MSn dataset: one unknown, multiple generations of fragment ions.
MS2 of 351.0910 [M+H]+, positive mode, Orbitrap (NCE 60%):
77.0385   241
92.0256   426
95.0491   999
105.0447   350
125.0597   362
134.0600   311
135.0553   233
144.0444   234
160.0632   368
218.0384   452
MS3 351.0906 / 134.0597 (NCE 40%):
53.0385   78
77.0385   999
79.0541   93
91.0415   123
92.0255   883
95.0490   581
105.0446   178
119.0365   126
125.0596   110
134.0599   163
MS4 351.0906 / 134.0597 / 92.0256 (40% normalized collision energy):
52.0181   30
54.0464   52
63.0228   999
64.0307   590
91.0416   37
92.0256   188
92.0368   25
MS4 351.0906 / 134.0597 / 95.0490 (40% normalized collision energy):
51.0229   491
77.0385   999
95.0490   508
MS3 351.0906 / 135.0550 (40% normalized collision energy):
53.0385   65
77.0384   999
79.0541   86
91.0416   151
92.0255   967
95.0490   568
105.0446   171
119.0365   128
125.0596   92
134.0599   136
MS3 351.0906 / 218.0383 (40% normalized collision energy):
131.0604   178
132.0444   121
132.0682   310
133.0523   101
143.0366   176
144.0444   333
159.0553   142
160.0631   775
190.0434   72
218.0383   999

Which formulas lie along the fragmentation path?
C18H15N4O2S+, minus C10H7N3OS gives C8H8NO+, minus C2H4N gives C6H4O+
C18H15N4O2S+, minus C10H7N3OS gives C8H8NO+, minus C2HN gives C6H7O+
C18H15N4O2S+, minus C8H7NO gives C10H8N3OS+
Molecular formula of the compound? C18H14N4O2S. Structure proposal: COc1ccc(C2Nn3c(nnc3-c3cc4ccccc4o3)S2)cc1.
